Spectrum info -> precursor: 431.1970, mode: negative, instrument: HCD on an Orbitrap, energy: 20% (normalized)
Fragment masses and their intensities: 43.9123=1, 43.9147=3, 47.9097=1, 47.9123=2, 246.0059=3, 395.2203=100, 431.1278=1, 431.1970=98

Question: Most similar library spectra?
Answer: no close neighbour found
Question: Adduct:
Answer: [M+Cl]-
Question: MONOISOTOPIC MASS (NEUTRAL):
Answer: 396.2274
Question: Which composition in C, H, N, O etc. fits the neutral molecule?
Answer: C21H28N6O2
Question: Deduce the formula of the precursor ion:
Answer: C21H28ClN6O2-
Question: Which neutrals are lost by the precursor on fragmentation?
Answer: ClH (hydrogen chloride) to 395.2203
Question: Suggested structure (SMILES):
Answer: O=C(NC1CCN(C(=O)CCc2ccccc2)CC1)C1CCc2nnnn2CC1
